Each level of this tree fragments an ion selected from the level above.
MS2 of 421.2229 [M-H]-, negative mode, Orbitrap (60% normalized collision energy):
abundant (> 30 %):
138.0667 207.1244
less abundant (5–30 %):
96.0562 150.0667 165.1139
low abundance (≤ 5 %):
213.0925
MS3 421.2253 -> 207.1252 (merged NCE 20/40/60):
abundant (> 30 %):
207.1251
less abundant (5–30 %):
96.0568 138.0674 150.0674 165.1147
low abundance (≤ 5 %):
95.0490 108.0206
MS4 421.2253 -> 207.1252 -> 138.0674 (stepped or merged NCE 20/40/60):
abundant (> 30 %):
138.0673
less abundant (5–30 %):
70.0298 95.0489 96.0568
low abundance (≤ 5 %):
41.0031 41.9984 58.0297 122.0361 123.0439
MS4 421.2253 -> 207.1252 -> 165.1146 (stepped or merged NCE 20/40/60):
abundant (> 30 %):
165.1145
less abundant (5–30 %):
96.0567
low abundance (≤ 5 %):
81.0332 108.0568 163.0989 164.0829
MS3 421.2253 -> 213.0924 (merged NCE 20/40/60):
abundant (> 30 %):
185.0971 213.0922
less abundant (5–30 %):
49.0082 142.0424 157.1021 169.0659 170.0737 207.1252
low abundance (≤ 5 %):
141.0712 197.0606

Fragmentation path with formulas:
C24H29N4O3- -(C14H14O2)-> C10H15N4O- -(C4H7N)-> C6H8N3O-
C24H29N4O3- -(C14H14O2)-> C10H15N4O- -(C2H2O)-> C8H13N4-
C24H29N4O3- -(C10H16N4O)-> C14H13O2-
formula	C24H30N4O3
smiles	CC(=O)Nc1cn[nH]c1C1CCCN(C(=O)Cc2coc3cc(C)c(C(C)C)cc23)C1
